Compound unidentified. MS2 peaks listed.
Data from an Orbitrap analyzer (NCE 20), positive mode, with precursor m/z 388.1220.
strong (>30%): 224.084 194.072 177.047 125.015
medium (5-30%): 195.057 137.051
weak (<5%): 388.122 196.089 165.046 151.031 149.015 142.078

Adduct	[M+H]+
Formula	C20H19ClFN3O2
Smiles	Fc1ccc(-c2noc(CNC3(Cc4ccc(Cl)cc4)CCOC3)n2)cc1
